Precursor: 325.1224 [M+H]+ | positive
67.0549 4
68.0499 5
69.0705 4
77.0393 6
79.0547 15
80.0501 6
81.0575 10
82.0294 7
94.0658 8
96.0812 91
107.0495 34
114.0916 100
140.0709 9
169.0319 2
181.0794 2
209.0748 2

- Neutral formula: C15H20N2O4S
- Assign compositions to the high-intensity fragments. 114.0916 C6H12NO+, 107.0495 C7H7O+, 96.0812 C6H10N+, 81.0575 C5H7N+, 79.0547 C6H7+
- What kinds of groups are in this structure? sulfone, urea, benzene ring, morpholine
- Best-matching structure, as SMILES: C1C2CCC(CN1C(=O)NCc1ccc(S(C)(=O)=O)cc1)O2
- MS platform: Bruker timsTOF Pro 2
- Which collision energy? 40 eV
- Collision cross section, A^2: 182.4
